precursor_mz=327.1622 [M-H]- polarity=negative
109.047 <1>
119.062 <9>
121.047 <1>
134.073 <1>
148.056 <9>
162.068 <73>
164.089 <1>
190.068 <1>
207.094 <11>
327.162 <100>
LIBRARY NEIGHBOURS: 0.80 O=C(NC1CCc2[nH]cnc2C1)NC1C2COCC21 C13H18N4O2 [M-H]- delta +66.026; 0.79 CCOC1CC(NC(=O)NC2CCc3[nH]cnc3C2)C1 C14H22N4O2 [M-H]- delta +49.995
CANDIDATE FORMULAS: C18H21FN4O (-1.4 ppm), C13H30ClN2O3P (+3.7 ppm), C18H24N4S (-8.2 ppm); 39 CHNOPSFCl formulas within 10 ppm
FORMULA: C18H21FN4O
FRAGMENTS: 207.094 C11H12FN2O-; 162.068 C8H8N3O-; 148.056 C9H7FN-; 119.062 C7H7N2-
NAME: 6-fluoro-1-methyl-N-(4,5,6,7-tetrahydro-1H-indazol-6-yl)-1,2,3,4-tetrahydroisoquinoline-2-carboxamide
SMILES: CC1c2ccc(F)cc2CCN1C(=O)NC1CCc2cn[nH]c2C1
INSTRUMENT: Bruker timsTOF Pro 2
COLLISION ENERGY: 20/40/60 eV combined
CCS: 178.7
